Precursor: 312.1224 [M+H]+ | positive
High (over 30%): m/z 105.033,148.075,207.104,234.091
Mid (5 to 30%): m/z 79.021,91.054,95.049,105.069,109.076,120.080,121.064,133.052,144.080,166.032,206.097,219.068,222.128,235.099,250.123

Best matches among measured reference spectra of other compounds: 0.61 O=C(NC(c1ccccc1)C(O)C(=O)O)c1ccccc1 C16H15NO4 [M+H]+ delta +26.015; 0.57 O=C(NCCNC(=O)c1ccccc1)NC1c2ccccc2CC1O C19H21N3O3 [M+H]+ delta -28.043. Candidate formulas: C18H17NO4 (-2.0 ppm), C11H19F6NS (+2.8 ppm), C8H19Cl2N9 (+3.5 ppm); 22 CHNOPSFCl formulas within 5 ppm. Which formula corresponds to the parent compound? C18H17NO4. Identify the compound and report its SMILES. COC(=O)C(O)(c1ccccc1)C1C(=O)N(C)c2ccccc21. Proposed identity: methyl hydroxy(1-methyl-2-oxo-2,3-dihydro-1H-indol-3-yl)phenylacetate. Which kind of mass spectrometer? Orbitrap ID-X. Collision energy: 60% (normalized).
